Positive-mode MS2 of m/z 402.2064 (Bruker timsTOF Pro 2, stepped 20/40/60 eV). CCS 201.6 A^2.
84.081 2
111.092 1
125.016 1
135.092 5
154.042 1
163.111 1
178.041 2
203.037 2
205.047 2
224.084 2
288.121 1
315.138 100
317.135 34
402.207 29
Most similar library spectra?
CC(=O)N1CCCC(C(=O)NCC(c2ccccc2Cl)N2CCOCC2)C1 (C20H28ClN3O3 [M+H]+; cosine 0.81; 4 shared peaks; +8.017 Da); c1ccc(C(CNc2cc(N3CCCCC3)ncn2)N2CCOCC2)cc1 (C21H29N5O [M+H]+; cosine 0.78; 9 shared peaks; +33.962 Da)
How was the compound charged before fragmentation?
[M+H]+
Which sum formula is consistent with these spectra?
C21H28ClN5O
Which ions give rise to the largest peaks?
315.138 C17H20ClN4+
Identify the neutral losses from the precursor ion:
C4H9NO (morpholine) to 315.138
Q: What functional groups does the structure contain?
tertiary amine, benzene ring, piperidine, morpholine, pyrimidine, aryl chloride
Structural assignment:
c1(C(CNc2cc(N3CCCCC3)ncn2)N2CCOCC2)cccc(Cl)c1
